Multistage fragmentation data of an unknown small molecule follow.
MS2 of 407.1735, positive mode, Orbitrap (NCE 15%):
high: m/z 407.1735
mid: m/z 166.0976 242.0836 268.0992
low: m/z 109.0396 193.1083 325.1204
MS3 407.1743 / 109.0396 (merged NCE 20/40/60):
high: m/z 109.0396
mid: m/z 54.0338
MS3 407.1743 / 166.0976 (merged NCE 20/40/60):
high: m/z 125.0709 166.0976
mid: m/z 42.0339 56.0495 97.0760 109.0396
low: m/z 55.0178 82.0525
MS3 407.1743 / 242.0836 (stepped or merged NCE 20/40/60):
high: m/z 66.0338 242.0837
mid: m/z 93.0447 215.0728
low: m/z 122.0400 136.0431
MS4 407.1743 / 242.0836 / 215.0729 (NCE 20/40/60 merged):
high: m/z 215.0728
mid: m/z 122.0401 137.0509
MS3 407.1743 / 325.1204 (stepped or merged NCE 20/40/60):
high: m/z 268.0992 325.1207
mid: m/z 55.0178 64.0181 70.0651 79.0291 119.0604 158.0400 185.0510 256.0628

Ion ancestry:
C20H20FN8O+, minus C15H15FN6 gives C5H5N2O+
C20H20FN8O+, minus C12H8FN5 gives C8H12N3O+
C20H20FN8O+, minus C8H11N3O gives C12H9FN5+, minus CHN gives C11H8FN4+
C20H20FN8O+, minus C4H6N2 gives C16H14FN6O+
1. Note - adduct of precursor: [M+H]+
2. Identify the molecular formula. C20H19FN8O
3. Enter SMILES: CN(C(=O)c1ccn(C)n1)C1CN(c2ccc3nnc(-c4cccc(F)c4)n3n2)C1
